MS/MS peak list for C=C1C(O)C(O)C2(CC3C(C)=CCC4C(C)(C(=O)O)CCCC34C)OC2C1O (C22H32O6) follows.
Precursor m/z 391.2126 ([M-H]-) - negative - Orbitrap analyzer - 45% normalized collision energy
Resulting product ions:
ABUNDANT (30-100%) | 44.9978 [CHO2-] 57.0342 [C3H5O-] 122.0371 [C7H6O2-]
